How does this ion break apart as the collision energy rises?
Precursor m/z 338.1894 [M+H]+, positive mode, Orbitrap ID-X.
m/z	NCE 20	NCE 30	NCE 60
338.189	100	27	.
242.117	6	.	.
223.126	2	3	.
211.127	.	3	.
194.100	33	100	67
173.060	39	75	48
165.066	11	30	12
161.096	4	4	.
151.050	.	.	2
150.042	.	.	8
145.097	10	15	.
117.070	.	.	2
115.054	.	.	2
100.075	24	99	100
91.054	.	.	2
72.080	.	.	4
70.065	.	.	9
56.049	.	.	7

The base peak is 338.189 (C17H28N3O2S+) when the collision energy is low and 100.075 (C5H10NO+) when it is high.
fragments: 194.100 C11H16NS+; 145.097 C6H13N2O2+; 100.075 C5H10NO+
formula: C17H27N3O2S
smiles: O=C(CN1CCOCC1)NCCc1nc(C2CCCCC2)cs1
